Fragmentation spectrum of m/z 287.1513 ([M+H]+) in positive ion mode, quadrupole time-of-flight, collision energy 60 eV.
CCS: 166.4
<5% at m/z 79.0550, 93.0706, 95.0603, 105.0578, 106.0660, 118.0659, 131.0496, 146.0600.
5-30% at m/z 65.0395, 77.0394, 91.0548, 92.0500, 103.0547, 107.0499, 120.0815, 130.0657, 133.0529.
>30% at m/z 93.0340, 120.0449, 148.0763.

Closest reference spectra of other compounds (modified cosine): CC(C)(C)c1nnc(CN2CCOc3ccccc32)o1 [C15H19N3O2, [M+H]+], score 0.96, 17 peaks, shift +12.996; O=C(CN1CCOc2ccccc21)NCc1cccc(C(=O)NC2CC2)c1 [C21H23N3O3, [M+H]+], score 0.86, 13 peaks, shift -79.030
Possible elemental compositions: C15H18N4O2 (+3.7 ppm), C7H23ClN8S (-5.1 ppm), C15H26OS2 (+5.3 ppm), C10H18F4N4O (+8.2 ppm); 23 CHNOPSFCl formulas within 10 ppm
Which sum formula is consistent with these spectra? C15H18N4O2
PRECURSOR_FORMULA: C15H19N4O2+
What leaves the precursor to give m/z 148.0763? C6H9N3O
Identify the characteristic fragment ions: 77.0394 = phenyl
Functional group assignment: amide; aniline nitrogen; benzene ring; pyrazole
Structure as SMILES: Cc1cc(NC(=O)CN2CCOc3ccccc32)n(C)n1
